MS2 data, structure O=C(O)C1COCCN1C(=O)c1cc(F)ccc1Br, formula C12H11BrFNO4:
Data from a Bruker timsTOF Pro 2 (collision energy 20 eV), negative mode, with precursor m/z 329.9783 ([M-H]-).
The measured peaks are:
78.919(21) Br-|172.941(31) C6H3BrF-|216.931(100)|329.979(18) C12H10BrFNO4-
CCS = 160.1
